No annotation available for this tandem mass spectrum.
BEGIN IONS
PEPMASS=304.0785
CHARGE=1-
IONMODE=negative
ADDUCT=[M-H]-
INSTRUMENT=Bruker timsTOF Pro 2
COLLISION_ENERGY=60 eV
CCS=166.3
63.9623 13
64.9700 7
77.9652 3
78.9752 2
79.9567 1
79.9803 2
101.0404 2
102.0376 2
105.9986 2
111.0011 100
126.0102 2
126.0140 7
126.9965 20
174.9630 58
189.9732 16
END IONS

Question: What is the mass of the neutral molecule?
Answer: 305.0852
Question: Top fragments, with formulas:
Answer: 189.9732 C6H5ClNO2S-; 174.9630 C6H4ClO2S-; 111.0011 C6H4Cl-
Question: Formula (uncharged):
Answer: C13H20ClNO3S
Question: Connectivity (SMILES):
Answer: CC(C)(C)C(CCO)NS(=O)(=O)c1cccc(Cl)c1
Question: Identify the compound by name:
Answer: 3-chloro-N-(1-hydroxy-4,4-dimethylpentan-3-yl)benzene-1-sulfonamide
